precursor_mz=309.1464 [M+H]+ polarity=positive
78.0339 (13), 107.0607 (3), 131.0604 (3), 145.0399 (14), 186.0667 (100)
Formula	C16H16N6O
Fragments	186.0667 C10H8N3O+, 145.0399 C8H5N2O+, 107.0607 C6H7N2+, 78.0339 C5H4N+
Rdbe	12
Smiles	Cc1c(C(=O)NC2(c3ncc[nH]3)CC2)cnn1-c1ccccn1
Instrument	Bruker timsTOF Pro 2
Collision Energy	40 eV
Ccs	178.2
